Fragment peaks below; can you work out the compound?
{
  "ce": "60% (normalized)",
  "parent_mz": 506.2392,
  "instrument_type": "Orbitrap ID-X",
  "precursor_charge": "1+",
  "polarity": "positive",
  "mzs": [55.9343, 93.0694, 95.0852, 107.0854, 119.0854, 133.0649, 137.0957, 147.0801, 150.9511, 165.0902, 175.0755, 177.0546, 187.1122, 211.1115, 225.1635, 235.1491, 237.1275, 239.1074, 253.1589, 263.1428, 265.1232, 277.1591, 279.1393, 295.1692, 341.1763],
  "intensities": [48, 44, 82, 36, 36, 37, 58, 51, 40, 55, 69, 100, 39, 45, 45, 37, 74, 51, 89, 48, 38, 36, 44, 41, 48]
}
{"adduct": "[M+NH4]+", "neutral_mass": "488.2046", "formula": "C26H32O9", "rdbe": "11", "groups": "ester, lactone, ketone, alcohol, methoxy", "name": "Terretonin", "smiles": "C12(C)C(=O)C(O)=C3C(C)(C)C(=O)CCC3(C)C1(O)CC(=C)C1(C)C(=O)C(C)(C(=O)OC)OC(=O)C12"}
